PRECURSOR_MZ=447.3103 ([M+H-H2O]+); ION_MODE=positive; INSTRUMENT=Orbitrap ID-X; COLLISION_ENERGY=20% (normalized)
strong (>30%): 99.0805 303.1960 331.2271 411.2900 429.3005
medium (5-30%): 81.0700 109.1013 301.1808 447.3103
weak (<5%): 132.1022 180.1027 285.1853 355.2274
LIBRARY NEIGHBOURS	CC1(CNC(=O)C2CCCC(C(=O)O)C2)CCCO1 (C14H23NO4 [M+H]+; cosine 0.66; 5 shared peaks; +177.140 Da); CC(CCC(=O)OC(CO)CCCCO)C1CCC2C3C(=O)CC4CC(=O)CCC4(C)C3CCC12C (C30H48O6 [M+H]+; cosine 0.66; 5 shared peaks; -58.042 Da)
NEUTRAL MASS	464.3138
FORMULA	C27H44O6
PRECURSOR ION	C27H43O5+
FRAGMENTS	429.3005 C27H41O4+, 411.2900 C27H39O3+, 331.2271 C21H31O3+, 303.1960 C19H27O3+, 301.1808 C19H25O3+, 109.1013 C8H13+, 99.0805 C6H11O+, 81.0700 C6H9+
NP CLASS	Terpenoids > Steroids > Ecdysteroids
SMILES	CC(C(O)CCC(C)(C)O)C1CCC2(O)C3=CC(=O)C4CC(O)C(O)CC4(C)C3CCC12C
REPORTED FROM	Polypodium vulgare, Polypodium virginianum, Rhaponticum carthamoides and others
